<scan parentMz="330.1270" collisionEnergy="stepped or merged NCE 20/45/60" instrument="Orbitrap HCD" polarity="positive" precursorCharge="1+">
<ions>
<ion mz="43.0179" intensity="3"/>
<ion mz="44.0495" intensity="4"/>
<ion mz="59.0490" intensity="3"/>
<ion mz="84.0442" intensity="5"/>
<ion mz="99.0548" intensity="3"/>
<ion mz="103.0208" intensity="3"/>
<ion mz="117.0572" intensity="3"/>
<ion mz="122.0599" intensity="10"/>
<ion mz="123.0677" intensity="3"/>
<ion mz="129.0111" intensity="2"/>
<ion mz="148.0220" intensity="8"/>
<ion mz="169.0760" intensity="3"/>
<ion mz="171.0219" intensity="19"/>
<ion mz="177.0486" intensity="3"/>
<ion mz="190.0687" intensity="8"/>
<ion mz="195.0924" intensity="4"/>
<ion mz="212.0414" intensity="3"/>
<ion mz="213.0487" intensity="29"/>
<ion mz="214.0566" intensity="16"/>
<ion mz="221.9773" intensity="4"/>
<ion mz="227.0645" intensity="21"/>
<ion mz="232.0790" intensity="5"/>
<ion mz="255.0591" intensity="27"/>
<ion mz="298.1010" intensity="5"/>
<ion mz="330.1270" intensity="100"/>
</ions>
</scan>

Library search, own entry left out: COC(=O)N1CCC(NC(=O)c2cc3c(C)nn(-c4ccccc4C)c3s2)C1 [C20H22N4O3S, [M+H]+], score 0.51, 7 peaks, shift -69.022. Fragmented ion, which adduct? [M+H]+. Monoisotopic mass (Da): 329.1198. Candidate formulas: C17H19N3O2S (-0.2 ppm), C12H20ClN7S (+2.4 ppm), C12H14F3N7O (-4.5 ppm); 26 CHNOPSFCl formulas within 5 ppm. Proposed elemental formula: C17H19N3O2S. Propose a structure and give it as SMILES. COCCNC(=O)CCc1csc2nc(-c3ccccc3)cn12.
